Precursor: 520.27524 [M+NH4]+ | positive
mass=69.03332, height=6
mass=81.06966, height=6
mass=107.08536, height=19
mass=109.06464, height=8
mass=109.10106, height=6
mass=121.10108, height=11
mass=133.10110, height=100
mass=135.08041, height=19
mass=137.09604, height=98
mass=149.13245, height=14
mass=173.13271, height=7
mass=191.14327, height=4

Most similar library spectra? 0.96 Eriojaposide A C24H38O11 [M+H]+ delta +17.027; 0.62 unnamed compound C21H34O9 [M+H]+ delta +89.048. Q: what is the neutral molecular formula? C24H38O11. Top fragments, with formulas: 173.13271 C13H17+; 149.13245 C11H17+; 137.09604 C9H13O+; 135.08041 C9H11O+; 133.10110 C10H13+; 121.10108 C9H13+; 109.06464 C7H9O+; 107.08536 C8H11+. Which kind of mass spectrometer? Orbitrap ID-X. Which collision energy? NCE 60%.
